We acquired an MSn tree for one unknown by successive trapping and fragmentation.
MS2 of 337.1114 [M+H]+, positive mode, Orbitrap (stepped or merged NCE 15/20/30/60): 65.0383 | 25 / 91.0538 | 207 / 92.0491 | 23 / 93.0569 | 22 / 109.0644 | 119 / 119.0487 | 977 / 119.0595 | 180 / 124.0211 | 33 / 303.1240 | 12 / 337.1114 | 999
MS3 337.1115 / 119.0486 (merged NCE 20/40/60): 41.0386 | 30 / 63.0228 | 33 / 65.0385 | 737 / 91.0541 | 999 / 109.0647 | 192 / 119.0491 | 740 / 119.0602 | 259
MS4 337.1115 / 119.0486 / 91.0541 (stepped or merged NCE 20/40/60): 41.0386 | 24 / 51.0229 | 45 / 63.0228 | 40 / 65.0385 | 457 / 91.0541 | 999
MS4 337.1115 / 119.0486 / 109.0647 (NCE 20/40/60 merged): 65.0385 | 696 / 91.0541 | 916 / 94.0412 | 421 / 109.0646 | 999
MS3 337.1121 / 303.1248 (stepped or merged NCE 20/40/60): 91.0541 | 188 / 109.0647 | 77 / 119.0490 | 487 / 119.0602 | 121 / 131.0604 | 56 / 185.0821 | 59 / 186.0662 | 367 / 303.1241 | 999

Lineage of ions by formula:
C18H17N4OS+, minus C10H10N4S gives C8H7O+, minus CO gives C7H7+
C18H17N4OS+, minus H2S gives C18H15N4O+
FORMULA	C18H16N4OS
SMILES	N(C(=O)c1ccc(C)cc1)c1ccc(SCc2cccnc2)nn1
